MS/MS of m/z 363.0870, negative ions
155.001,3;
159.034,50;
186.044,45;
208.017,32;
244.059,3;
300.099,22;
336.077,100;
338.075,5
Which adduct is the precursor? [M-H]-. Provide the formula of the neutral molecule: C16H17ClN4O4. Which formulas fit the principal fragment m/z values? 336.077 C15H15ClN3O4-; 300.099 C15H14N3O4-. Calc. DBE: 10. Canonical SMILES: CNC(=O)CN(C)c1cnn(-c2ccc(C(=O)OC)cc2)c(=O)c1Cl. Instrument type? Bruker timsTOF Pro 2. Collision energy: 20 eV. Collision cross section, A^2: 183.8.
